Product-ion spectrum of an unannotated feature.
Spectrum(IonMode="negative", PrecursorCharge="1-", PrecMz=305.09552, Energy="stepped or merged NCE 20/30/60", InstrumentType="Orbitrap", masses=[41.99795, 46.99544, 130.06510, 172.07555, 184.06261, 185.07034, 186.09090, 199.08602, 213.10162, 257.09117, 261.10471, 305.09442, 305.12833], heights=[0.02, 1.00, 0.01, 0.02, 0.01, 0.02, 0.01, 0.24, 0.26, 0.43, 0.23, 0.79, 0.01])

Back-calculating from [M-H]-, 305.09552 + 1.0073 yields a neutral mass of 306.1028 Da.
At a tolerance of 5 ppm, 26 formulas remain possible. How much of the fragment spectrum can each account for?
C8H15FN8O2S +1.7 ppm, 71%
C15H18N2O3S -3.3 ppm, 100%
C7H20ClFN6O2S -4.3 ppm, 87%
m/z 199.08602 is explained by C15H18N2O3S as C12H11N2O-; no subformula of C7H20ClFN6O2S matches it.
Fragment-based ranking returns C15H18N2O3S; error = -3.3 ppm, RDBE = 8.
Working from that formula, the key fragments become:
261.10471 C14H17N2OS-, loss of carbon dioxide (CO2)
257.09117 C14H13N2O3-, loss of methanethiol (CH4S)
213.10162 C13H13N2O-, loss of C2H4O2S
199.08602 C12H11N2O-, loss of C3H6O2S
46.99544 CH3S-, loss of C14H14N2O3
Superclass/class: Organic acids and derivatives / Carboxylic acids and derivatives
Verdict: EiM08-36790, formula C15H18N2O3S, SMILES CSCCC(NC(=O)c1ccc2ccn(C)c2c1)C(=O)O.
